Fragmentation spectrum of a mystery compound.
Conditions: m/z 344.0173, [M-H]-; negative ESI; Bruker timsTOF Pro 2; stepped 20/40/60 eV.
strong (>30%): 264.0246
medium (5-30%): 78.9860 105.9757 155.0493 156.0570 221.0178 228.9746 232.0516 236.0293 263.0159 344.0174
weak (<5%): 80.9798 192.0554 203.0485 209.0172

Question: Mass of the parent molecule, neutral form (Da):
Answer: 345.0242
Question: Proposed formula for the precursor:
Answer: C15H10N3O3S2-
Question: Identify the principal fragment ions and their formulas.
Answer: 264.0246 C14H6N3OS-, 236.0293 C13H6N3S-, 156.0570 C9H6N3-
Question: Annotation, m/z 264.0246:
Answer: C14H6N3OS-
Question: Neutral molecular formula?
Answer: C15H11N3O3S2
Question: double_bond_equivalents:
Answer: 12
Question: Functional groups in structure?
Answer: benzene ring, indole, thiophene
Question: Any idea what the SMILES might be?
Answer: CS(=O)(=O)c1cc(-c2nc(-c3cccc4[nH]ccc34)no2)cs1
